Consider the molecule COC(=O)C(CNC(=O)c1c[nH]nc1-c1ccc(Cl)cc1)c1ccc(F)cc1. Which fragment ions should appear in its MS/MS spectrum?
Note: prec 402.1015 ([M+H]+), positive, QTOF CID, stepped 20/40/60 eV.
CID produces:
BEGIN PEAKS
205.017 (100)
178.006 (12)
150.011 (6)
198.093 (5) <C10H13FNO2+>
370.076 (5) <C19H14ClFN3O2+>
402.102 (3) <C20H18ClFN3O3+>
END PEAKS
